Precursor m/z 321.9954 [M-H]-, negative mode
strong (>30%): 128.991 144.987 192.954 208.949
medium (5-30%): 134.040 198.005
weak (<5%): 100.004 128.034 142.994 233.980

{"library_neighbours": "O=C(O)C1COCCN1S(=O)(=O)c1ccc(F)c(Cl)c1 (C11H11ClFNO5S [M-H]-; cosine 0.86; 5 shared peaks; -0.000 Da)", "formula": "C11H11ClFNO5S", "smiles": "c1cc(F)cc(Cl)c1S(=O)(=O)N1CCOCC1C(=O)O", "instrument": "Bruker timsTOF Pro 2", "collision_energy": "40 eV", "ccs": "162.5"}
